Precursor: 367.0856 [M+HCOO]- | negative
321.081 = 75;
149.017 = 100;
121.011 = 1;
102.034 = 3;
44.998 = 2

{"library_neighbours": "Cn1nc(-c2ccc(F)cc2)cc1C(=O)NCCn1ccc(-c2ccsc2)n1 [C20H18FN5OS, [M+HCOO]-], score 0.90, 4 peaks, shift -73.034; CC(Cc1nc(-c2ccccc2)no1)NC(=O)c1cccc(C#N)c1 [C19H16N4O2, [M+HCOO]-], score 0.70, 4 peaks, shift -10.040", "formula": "C17H14N4OS", "neutral_losses": "CH2O2 (formic acid from the adduct) to 321.081", "rdbe": "13", "smiles": "N#Cc1cccc(C(=O)NCCn2ccc(-c3cccs3)n2)c1", "instrument": "Orbitrap ID-X", "collision_energy": "stepped or merged NCE 15/20/60"}
